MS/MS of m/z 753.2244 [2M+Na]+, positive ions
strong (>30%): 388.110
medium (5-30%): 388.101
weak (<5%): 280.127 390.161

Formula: C17H17F2N3O4
Rdbe: 10
Instrument: Bruker timsTOF Pro 2
Collision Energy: 40 eV
Ccs: 265.4
